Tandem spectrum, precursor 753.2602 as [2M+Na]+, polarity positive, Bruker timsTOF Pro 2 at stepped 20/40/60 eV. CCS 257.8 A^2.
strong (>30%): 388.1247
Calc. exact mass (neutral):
365.1351
Empirical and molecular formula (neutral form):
C18H18F3N3O2
